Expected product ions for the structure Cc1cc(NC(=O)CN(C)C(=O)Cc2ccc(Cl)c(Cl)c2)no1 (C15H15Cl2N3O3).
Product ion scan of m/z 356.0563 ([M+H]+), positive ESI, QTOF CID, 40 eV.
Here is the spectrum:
+++ (> 30 %): m/z 99.0560 158.9767 258.0087
++ (5–30 %): m/z 139.0498 170.0928 212.0017
+ (≤ 5 %): m/z 150.0230
CCS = 172.2
